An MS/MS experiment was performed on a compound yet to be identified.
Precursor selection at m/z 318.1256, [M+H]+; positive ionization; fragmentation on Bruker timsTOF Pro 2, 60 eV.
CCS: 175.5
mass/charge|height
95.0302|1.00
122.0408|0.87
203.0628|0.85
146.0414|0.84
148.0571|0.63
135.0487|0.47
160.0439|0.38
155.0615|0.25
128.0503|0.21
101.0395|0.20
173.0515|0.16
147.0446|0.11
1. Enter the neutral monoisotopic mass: 317.1176
2. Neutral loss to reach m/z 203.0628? C5H9NO2
3. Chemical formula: C16H16FN3O3
4. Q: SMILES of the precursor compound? Cc1cn(-c2ccc(F)cc2)nc1C(=O)NC(C(=O)O)C1CC1
